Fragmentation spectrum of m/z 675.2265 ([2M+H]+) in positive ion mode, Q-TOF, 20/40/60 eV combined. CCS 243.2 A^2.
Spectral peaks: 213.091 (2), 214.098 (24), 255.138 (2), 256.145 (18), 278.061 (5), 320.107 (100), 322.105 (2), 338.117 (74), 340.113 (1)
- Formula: C15H19N3O4S
- Identify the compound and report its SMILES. n1cn(C(C)C)cc1S(=O)(=O)Nc1cc(C)cc(C)c1C(=O)O
